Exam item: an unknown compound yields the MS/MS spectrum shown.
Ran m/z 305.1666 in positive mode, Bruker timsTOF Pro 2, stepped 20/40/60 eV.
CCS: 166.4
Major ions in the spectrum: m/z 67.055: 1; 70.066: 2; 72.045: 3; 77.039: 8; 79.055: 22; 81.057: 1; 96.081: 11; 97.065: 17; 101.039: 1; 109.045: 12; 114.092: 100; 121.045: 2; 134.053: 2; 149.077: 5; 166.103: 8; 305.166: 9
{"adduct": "[M+H]+", "neutral_mass": "304.1587", "precursor_ion": "C17H22FN2O2+", "fragments": "114.092 C6H12NO+, 109.045 C7H6F+, 97.065 C6H9O+, 96.081 C6H10N+, 79.055 C6H7+", "diagnostic_ions": "109.045 = fluorobenzyl, 77.039 = phenyl", "formula": "C17H21FN2O2", "rdbe": "8", "groups": "urea, benzene ring, aryl fluoride", "smiles": "c1cc(F)cc(C2(CNC(=O)NC3CC4CCC3O4)CC2)c1", "name": "3-{[1-(3-fluorophenyl)cyclopropyl]methyl}-1-{7-oxabicyclo[2.2.1]heptan-2-yl}urea"}
